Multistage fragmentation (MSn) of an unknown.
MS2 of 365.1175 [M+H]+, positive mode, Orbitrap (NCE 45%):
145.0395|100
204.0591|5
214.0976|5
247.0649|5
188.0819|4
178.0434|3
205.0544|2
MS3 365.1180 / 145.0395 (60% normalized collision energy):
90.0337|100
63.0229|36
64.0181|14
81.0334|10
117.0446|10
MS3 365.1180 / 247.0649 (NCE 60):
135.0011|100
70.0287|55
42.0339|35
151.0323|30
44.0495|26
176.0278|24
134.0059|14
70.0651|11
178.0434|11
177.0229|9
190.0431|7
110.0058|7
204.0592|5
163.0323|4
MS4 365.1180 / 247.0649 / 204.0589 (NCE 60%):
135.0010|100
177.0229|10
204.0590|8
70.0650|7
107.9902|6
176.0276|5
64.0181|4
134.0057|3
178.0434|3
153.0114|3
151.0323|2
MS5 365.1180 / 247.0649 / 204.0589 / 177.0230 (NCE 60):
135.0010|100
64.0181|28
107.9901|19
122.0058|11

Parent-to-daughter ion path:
C18H17N6OS+, minus C10H12N4S gives C8H5N2O+
C18H17N6OS+, minus C7H6N2 gives C11H11N4OS+, minus CHNO gives C10H10N3S+
Q: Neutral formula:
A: C18H16N6OS
Q: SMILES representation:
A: n12ccccc1ncc2C(=O)N1CCN(c2ncnc3ccsc23)CC1
Q: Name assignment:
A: 1-{imidazo[1,2-a]pyridine-3-carbonyl}-4-{thieno[3,2-d]pyrimidin-4-yl}piperazine
